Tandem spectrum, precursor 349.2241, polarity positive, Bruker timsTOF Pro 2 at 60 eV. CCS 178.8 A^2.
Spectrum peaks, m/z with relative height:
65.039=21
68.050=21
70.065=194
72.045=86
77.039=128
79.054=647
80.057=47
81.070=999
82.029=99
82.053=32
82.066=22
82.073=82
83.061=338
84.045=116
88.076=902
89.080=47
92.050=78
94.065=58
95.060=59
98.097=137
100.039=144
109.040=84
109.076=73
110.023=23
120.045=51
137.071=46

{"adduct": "[M+H]+", "formula": "C18H28N4O3", "name": "3-(3-cyclopropyl-1,2,4-oxadiazol-5-yl)-N-{[1-(morpholin-4-yl)cyclopentyl]methyl}propanamide", "smiles": "O=C(CCc1nc(C2CC2)no1)NCC1(N2CCOCC2)CCCC1"}
